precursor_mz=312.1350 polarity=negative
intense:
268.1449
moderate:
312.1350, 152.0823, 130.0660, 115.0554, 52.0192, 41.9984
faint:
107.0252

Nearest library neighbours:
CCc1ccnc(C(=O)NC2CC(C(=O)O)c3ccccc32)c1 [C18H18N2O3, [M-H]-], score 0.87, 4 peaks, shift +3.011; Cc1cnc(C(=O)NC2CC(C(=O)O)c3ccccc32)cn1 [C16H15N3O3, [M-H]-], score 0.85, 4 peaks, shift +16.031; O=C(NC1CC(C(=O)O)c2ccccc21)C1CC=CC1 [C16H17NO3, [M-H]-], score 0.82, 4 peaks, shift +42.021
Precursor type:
[M-H]-
Q: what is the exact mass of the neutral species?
313.1426
What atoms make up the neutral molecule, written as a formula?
C17H19N3O3
What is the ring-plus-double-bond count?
10
Structure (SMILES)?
CCn1ccc(CC(=O)NC2CC(C(=O)O)c3ccccc32)n1
Which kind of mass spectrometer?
Orbitrap ID-X, MSn scans merged into one pseudo-MS2
Collision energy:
merged NCE 15/20/40/60
